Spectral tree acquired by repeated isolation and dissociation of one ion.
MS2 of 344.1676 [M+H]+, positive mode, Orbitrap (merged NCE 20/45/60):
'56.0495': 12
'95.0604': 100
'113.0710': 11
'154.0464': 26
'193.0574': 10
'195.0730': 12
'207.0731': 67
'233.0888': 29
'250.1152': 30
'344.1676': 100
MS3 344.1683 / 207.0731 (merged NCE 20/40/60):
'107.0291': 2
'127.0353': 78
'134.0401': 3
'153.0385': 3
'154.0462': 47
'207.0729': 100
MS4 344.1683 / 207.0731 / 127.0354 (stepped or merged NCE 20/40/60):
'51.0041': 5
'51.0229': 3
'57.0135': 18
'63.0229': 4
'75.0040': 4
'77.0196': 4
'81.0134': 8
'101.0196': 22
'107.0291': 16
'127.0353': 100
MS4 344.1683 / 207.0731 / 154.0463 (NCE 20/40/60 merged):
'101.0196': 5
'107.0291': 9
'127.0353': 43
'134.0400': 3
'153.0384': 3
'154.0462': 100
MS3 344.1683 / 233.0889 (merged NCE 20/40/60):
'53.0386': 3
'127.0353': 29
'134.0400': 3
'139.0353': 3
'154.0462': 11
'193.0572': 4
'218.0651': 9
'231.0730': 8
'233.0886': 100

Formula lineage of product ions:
C18H20F2N5+, minus C7H11N3 gives C11H9F2N2+, minus C3H3N gives C8H6F2N+
C18H20F2N5+, minus C5H9N3 gives C13H11F2N2+
{"formula": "C18H19F2N5", "smiles": "Cc1cn[nH]c1CNC1CCc2nc(-c3ccc(F)cc3F)cn2C1"}
